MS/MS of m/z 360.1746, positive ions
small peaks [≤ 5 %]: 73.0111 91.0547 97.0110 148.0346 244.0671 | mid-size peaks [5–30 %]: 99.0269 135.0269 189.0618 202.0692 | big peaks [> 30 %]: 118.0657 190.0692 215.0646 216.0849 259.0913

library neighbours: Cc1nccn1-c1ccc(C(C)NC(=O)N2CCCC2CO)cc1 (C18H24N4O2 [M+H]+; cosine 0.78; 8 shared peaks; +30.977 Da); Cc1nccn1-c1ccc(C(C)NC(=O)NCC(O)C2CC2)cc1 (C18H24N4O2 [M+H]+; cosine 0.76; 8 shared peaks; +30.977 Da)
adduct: [M+H]+
neutral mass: 359.1667
formula: C19H25N3O2S
fragments: 259.0913 C14H15N2OS+, 216.0849 C13H14NS+, 215.0646 C12H11N2S+, 190.0692 C11H12NS+, 189.0618 C11H11NS+
groups: urea, benzene ring, thiazole
name: 3-{1-[4-methyl-2-(4-methylphenyl)-1,3-thiazol-5-yl]ethyl}-1-(oxan-4-yl)urea
smiles: Cc1ccc(-c2nc(C)c(C(C)NC(=O)NC3CCOCC3)s2)cc1
instrument: Bruker timsTOF Pro 2
collision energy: 60 eV
ccs: 197.1
